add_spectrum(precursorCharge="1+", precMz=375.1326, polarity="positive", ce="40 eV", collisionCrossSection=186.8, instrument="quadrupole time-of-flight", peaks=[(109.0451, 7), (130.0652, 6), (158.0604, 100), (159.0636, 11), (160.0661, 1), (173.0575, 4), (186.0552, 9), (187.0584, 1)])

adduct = [M+H]+
formula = C20H17F3N2O2
rdbe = 12
smiles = O=C(Cc1cc2ccccc2[nH]c1=O)NC(CC(F)(F)F)c1ccccc1
